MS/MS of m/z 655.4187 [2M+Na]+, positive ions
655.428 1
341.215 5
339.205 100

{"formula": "C19H28N2O2", "instrument": "Bruker timsTOF Pro 2", "collision_energy": "20 eV", "ccs": "250.1"}
